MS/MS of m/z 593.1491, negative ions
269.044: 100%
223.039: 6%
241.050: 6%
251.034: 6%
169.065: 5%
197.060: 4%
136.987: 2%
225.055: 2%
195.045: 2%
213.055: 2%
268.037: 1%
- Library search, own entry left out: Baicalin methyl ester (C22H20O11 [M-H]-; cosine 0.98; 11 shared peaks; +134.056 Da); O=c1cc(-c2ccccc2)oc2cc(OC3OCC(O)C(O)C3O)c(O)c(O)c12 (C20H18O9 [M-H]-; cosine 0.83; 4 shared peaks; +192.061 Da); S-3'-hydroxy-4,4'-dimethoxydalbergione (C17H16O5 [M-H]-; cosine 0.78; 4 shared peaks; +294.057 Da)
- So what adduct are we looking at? [M-H]-
- If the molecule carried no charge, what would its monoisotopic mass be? 594.1585
- Possible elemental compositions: C19H36ClF4N2O8PS (+1.5 ppm), C33H32Cl2O6 (-2.0 ppm), C30H26ClF3N6S (-2.8 ppm), C28H29ClF2N2O8 (-2.8 ppm), C27H30O15 (-3.5 ppm); 446 CHNOPSFCl formulas within 5 ppm
- Elemental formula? C27H30O15
- Index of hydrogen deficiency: 13
- Can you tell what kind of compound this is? Phenylpropanoids and polyketides > Flavonoids > Flavonoid glycosides
- What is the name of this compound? Oroxin B
- Molecular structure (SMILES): O=c1cc(-c2ccccc2)oc2cc(OC3OC(COC4OC(CO)C(O)C(O)C4O)C(O)C(O)C3O)c(O)c(O)c12
- Which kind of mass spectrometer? Orbitrap ID-X
- CE: NCE 60%
